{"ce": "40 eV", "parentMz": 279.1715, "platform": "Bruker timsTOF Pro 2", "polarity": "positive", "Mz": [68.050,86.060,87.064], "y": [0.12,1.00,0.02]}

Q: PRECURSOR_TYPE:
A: [M+H]+
Q: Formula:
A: C15H22N2O3
Q: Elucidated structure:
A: Cc1ccc(OC(C)CNC(=O)C2CC(O)CN2)cc1
